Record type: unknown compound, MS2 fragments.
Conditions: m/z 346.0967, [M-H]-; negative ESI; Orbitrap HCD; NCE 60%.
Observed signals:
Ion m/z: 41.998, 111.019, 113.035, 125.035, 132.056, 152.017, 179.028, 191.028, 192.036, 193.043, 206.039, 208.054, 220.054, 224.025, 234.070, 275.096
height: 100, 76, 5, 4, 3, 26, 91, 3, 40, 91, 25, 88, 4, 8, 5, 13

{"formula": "C15H17N5O3S", "groups": "imide; tertiary amine; urea; piperazine; thiophene; pyrimidine", "smiles": "c12c(C)c(C)sc1nc(CN1CCN3C(=O)NC(=O)C3C1)[nH]c2=O"}
